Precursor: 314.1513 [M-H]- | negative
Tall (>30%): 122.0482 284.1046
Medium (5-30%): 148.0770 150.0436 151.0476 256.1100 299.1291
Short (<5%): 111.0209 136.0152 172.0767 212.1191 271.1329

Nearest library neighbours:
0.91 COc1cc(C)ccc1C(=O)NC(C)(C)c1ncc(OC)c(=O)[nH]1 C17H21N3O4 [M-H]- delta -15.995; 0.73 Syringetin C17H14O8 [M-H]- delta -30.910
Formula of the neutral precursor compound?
C17H21N3O3
Fragmentation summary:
299.1291 C16H17N3O3-; 284.1046 C15H14N3O3-; 256.1100 C14H14N3O2-; 172.0767 C11H10NO-; 150.0436 C7H6N2O2-; 148.0770 C9H10NO-; 122.0482 C6H6N2O-; 111.0209 C4H3N2O2-
NEUTRAL_LOSSES:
CH3 (a methyl radical) to 299.1291
Any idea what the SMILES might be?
COc1cnc(C(C)(C)NC(=O)c2cc(C)cc(C)c2)[nH]c1=O
Substance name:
N-[2-(5-methoxy-6-oxo-1,6-dihydropyrimidin-2-yl)propan-2-yl]-3,5-dimethylbenzamide
Instrument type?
Bruker timsTOF Pro 2
CE:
40 eV
Collision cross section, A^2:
183.9
